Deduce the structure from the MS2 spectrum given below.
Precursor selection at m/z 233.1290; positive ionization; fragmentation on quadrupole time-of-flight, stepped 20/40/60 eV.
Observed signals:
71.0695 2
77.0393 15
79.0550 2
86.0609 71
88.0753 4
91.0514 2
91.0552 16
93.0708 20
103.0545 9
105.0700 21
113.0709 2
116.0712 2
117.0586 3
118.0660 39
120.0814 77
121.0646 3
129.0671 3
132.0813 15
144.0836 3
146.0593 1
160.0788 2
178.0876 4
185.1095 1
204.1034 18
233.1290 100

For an [M+H-CH3OH]+ ion, the uncharged species has mass 233.1290 + 31.0189 = 264.1479 Da.
How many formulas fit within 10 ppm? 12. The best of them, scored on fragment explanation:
C14H20N2O3 +2.1 ppm, 98%
C11H21FN2O4 -2.3 ppm, 40%
C8H21N6O2P +6.0 ppm, 97%
C7H17FN8O2 +7.9 ppm, 96%
Candidate C14H20N2O3 preferred (+2.1 ppm, RDBE 6); candidates such as C8H21N6O2P achieve the same coverage only with more heteroatom kinds.
Going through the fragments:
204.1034 C12H14NO2+, loss of CH3N
132.0813 C9H10N+, loss of C4H7NO2
120.0814 C8H10N+, loss of C5H7NO2
118.0660 C8H8N+, loss of C5H9NO2
105.0700 C8H9+, loss of C5H8N2O2
93.0708 C7H9+, loss of C6H8N2O2
91.0552 C7H7+, loss of C6H10N2O2; benzyl/tropylium
86.0609 C4H8NO+, loss of C9H9NO
77.0393 C6H5+, loss of C7H12N2O2; phenyl
Annotated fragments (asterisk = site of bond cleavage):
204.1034 *CC(*)C(=O)NCc1ccccc1COC
120.0814 *Cc1ccccc1CN*
118.0660 *Cc1ccccc1CN*
105.0700 *Cc1ccccc1C*
The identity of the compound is COCc1ccccc1CNC(=O)C1CNCCO1, formula C14H20N2O3.
